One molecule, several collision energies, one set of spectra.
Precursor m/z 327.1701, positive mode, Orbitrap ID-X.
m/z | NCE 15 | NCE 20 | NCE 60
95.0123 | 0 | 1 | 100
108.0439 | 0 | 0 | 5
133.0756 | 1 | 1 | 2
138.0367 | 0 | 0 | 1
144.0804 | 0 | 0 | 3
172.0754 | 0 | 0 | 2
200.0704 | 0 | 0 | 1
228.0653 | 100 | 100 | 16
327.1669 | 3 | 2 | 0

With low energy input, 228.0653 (C13H10NO3+) is the prominent product ion; with high energy input, 95.0123 (C5H3O2+) is.
Q: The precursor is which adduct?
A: [M+H]+
Q: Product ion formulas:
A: 228.0653 C13H10NO3+; 95.0123 C5H3O2+
Q: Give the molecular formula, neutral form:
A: C19H22N2O3
Q: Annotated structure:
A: CN(C(=O)c1ccco1)c1ccccc1C(=O)NC1CCCCC1
